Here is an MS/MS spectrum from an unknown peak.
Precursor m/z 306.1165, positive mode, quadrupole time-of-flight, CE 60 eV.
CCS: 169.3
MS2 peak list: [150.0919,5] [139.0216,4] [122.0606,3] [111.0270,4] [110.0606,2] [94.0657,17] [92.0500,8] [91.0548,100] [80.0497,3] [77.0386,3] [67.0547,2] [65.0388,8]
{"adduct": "[M+H]+", "precursor_ion": "C16H20NO3S+", "fragments": "94.0657 C6H8N+; 92.0500 C6H6N+; 91.0548 C7H7+", "diagnostic_ions": "77.0386 = phenyl", "formula": "C16H19NO3S", "rdbe": "8", "smiles": "Cc1cccc(S(=O)(=O)CCCn2ccc(C)cc2=O)c1"}
